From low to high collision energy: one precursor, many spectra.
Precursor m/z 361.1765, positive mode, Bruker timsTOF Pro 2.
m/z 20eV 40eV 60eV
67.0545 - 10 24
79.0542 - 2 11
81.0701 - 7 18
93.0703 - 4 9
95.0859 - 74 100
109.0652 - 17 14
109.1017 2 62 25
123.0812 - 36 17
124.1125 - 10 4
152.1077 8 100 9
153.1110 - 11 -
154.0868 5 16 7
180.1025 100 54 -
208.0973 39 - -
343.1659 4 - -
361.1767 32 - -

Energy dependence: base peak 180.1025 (C10H14NO2+) at low CE -> 95.0859 (C7H11+) at high CE.
Q: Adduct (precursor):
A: [M+H]+
Q: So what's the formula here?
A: C19H24N2O5
Q: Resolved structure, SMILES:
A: COc1cc(NC(=O)CN2C(=O)CC3(CCCCC3)C2=O)cc(OC)c1
